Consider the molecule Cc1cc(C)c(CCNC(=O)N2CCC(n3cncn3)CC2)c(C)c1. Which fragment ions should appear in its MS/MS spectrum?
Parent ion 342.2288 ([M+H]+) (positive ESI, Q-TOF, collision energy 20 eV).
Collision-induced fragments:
[84.082,55](C5H10N+) [110.061,2](C6H8NO+) [147.117,54](C11H15+) [153.114,83](C7H13N4+) [179.093,37](C8H11N4O+) [273.197,43](C17H25N2O+) [342.229,100](C19H28N5O+)
CCS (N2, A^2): 174.4
